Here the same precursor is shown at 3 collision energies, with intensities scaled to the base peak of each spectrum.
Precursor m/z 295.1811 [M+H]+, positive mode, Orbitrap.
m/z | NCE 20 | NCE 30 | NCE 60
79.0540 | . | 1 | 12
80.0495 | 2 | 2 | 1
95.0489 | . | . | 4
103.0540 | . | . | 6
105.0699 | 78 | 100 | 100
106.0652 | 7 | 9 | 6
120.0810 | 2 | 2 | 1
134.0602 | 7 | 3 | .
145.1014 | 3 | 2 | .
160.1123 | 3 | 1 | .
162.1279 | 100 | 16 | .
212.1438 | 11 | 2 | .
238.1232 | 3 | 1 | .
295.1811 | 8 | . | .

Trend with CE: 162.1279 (C11H16N+) dominant early, 105.0699 (C8H9+) dominant late.
- Proposed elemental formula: C19H22N2O
- 2D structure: Cc1ccccc1CN(C(=O)c1[nH]ccc1C1CC1)C1CC1
- What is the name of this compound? N,3-dicyclopropyl-N-[(2-methylphenyl)methyl]-1H-pyrrole-2-carboxamide
